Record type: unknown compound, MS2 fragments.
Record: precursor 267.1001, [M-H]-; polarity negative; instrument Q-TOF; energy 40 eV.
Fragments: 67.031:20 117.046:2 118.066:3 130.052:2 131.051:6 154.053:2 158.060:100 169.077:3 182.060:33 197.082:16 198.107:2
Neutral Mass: 268.1073
Precursor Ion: C13H11N6O-
Fragments: 67.031 C3H3N2-
Formula: C13H12N6O
Smiles: Cn1cnc(-c2ccc(NC(=O)c3cc[nH]n3)cc2)n1
